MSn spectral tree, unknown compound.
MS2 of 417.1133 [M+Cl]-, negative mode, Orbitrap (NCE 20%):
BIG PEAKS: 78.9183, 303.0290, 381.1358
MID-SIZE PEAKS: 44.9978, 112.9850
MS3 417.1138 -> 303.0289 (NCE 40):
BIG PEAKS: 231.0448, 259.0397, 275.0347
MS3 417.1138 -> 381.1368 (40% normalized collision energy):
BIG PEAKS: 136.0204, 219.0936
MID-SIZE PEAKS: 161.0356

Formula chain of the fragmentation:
C20H19ClFN4O3- -(ClH)-> C20H18FN4O3-
1. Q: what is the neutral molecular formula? C20H19FN4O3
2. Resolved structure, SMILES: O=C(NCC(=O)N1CCC(c2noc3cc(F)ccc23)CC1)c1cccnc1
